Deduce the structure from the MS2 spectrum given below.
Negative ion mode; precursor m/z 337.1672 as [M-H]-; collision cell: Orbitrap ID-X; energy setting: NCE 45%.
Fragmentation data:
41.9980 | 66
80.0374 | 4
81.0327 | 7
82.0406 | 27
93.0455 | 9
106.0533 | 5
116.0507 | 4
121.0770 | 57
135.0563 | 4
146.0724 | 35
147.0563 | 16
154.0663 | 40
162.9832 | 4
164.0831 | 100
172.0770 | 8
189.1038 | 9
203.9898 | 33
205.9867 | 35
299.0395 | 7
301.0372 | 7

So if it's [M-H]-, the molecule itself is 337.1672 + 1.0073 = 338.1745 Da.
Accurate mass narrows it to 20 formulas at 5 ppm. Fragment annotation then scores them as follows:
C10H24FN8O2P +0.3 ppm, 71%
C19H22N4O2 +0.6 ppm, 82%
C16H23FN4O3 -2.8 ppm, 82%
Rather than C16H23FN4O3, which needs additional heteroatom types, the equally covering C19H22N4O2 is selected (+0.6 ppm, RDBE 11).
Main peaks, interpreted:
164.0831 C8H10N3O-, loss of C11H11NO
154.0663 C11H8N-, loss of C8H13N3O2
146.0724 C8H8N3-, loss of C11H13NO2
121.0770 C7H9N2-, loss of C12H12N2O2
41.9980 CNO-, loss of C18H21N3O; cyanate
For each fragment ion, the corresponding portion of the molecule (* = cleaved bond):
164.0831 *NC(=O)C1CCc2nccn2C1
154.0663 *CC(*)Cc1c[nH]c2ccccc12
121.0770 *C1CCc2nccn2C1
Pretty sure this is C(c1c[nH]c2ccccc12)C(CO)NC(=O)C1CCc2nccn2C1 - formula checks out as C19H22N4O2.
